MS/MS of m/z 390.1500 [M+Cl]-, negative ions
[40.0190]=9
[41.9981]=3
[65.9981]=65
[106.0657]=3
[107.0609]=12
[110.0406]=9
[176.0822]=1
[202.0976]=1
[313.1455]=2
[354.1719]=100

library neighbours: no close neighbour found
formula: C19H22FN5O
fragments: 354.1719 C19H21FN5O-; 107.0609 C6H7N2-; 65.9981 C3NO-
groups: lactam; aniline nitrogen; nitrile; guanidine; benzene ring; piperazine; aryl fluoride
smiles: N#CC1C(=O)NC(N2CCN(c3ccccc3F)CC2)=NC12CCCC2
instrument: Orbitrap ID-X, MSn scans merged into one pseudo-MS2
collision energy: stepped or merged NCE 15/20/40/60
